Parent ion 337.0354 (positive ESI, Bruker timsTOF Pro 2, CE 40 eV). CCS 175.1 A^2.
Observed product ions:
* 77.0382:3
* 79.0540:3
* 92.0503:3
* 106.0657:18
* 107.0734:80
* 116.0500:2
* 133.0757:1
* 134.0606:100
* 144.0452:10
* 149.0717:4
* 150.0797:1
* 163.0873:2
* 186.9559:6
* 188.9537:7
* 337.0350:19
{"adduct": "[M+H]+", "neutral_mass": "336.0274", "precursor_ion": "C15H15BrFN2O+", "fragments": "144.0452 C9H6NO+; 134.0606 C8H8NO+; 107.0734 C7H9N+", "diagnostic_ions": "77.0382 = phenyl", "formula": "C15H14BrFN2O", "rdbe": "9", "groups": "amide, benzene ring, pyridine, aryl fluoride, aryl bromide", "smiles": "O=C(Cc1ccc(C)nc1)NCc1ccc(Br)cc1F"}
